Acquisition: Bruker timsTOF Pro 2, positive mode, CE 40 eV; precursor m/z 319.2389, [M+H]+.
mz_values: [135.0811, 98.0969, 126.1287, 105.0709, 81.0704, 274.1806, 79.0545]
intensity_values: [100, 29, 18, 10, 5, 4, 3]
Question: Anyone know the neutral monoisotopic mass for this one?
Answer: 318.2307
Question: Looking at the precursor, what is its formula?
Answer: C19H31N2O2+
Question: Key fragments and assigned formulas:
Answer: 135.0811 C9H11O+; 126.1287 C8H16N+; 98.0969 C6H12N+
Question: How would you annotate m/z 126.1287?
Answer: C8H16N+
Question: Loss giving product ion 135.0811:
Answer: C10H20N2O
Question: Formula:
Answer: C19H30N2O2
Question: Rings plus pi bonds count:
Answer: 6
Question: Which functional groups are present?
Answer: amide, methoxy, tertiary amine, benzene ring
Question: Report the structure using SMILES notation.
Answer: COc1ccccc1C(C)CC(=O)NC1CCCCC1N(C)C
